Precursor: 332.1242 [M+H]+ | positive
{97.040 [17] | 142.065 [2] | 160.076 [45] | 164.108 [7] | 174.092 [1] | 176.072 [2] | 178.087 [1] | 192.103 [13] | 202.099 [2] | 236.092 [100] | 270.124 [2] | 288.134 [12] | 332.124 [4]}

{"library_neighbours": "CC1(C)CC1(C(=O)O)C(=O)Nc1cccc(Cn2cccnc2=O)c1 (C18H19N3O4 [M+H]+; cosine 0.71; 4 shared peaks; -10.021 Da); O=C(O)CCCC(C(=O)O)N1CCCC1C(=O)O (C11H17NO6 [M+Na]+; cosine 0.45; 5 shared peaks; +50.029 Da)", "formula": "C16H17N3O5", "name": "2-methoxy-2-methyl-2-({3-[(2-oxo-1,2-dihydropyrimidin-1-yl)methyl]phenyl}carbamoyl)acetic acid", "smiles": "c1ccc(NC(=O)C(C)(OC)C(=O)O)cc1Cn1cccnc1=O", "instrument": "Bruker timsTOF Pro 2", "collision_energy": "20 eV", "ccs": "182.4"}
